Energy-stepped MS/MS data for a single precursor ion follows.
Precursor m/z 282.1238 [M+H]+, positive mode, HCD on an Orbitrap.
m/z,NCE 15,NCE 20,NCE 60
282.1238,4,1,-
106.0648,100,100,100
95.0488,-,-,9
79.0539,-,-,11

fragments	106.0648 C7H8N+; 79.0539 C6H7+
formula	C16H15N3O2
smiles	O=C1CN(C(=O)CNc2ccccc2)c2ccccc2N1
